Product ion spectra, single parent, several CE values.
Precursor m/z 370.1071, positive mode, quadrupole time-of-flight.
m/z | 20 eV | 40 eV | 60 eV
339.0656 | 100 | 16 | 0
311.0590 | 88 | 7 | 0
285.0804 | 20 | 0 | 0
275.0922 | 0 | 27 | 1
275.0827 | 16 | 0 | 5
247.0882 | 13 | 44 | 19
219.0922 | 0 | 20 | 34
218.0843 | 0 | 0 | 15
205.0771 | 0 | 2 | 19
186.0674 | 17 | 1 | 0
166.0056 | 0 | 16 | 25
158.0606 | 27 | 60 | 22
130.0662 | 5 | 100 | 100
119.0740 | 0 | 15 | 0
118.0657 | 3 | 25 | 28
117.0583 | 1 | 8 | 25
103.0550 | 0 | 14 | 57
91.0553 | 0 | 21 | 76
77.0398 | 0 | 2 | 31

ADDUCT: [M+H]+
FORMULA: C18H16ClN5O2
SMILES: CNC(=O)c1ccc(Cl)c(NC(=O)c2cn(-c3cccc(C)c3)nn2)c1
NAME: N-[2-chloro-5-(methylcarbamoyl)phenyl]-1-(3-methylphenyl)-1H-1,2,3-triazole-4-carboxamide
